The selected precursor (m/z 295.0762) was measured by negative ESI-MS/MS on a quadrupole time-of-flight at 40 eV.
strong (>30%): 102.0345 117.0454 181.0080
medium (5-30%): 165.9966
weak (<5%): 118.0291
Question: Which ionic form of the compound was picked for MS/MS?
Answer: [M-H]-
Question: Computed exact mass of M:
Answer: 296.0831
Question: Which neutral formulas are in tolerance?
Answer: C11H10F2N6O2 (+0.5 ppm), C13H16N2O4S (+1.3 ppm), C10H17FN2O5S (-2.5 ppm), C15H14F2O4 (-8.6 ppm); 49 CHNOPSFCl formulas within 10 ppm
Question: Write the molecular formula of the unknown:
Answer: C13H16N2O4S
Question: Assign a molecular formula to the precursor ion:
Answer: C13H15N2O4S-
Question: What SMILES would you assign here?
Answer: CC(C)CC(NS(=O)(=O)c1cccc(C#N)c1)C(=O)O
